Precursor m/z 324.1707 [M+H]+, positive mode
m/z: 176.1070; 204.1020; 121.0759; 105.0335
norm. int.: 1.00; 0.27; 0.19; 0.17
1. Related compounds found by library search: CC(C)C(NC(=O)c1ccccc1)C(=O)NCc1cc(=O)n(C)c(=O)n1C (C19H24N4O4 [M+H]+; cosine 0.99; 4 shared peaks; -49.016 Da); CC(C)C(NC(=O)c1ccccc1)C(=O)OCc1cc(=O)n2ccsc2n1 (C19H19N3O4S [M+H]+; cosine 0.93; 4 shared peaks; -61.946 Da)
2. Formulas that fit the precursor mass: C19H21N3O2 (+0.1 ppm), C10H23FN7O2P (-0.2 ppm), C11H23ClFN7O (-0.7 ppm), C11H25N5O4S (+2.2 ppm); 15 CHNOPSFCl formulas within 5 ppm
3. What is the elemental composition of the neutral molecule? C19H21N3O2
4. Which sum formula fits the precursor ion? C19H22N3O2+
5. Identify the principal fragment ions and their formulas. 204.1020 C12H14NO2+; 176.1070 C11H14NO+; 121.0759 C7H9N2+; 105.0335 C7H5O+
6. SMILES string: CC(C)C(NC(=O)c1ccccc1)C(=O)NN=Cc1ccccc1
7. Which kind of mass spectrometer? Orbitrap ID-X
8. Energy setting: NCE 20
